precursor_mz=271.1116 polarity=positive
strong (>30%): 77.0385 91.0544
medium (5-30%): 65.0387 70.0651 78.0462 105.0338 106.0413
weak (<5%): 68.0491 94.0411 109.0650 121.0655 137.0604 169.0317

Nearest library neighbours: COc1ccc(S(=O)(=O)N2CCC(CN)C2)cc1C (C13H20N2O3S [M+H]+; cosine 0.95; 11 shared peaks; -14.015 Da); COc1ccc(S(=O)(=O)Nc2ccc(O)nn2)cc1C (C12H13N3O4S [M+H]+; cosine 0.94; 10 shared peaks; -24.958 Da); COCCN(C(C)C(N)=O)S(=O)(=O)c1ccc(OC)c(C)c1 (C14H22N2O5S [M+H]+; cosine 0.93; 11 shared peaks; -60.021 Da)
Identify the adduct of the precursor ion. [M+H]+
Which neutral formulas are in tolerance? C12H15F5O (+0.1 ppm), C12H18N2O3S (+1.9 ppm), C11H20ClFO4 (+3.4 ppm), C9H17ClF2N4O (-5.8 ppm); 27 CHNOPSFCl formulas within 10 ppm
Formula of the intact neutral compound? C12H18N2O3S
What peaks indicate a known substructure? 77.0385 = phenyl; 70.0651 = pyrrolinium (proline/pyrrolidine immonium)
Elucidated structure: COc1ccc(S(=O)(=O)NC2CCNC2)cc1C
Instrument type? Bruker timsTOF Pro 2
CE: 60 eV
Collision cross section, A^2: 164.8
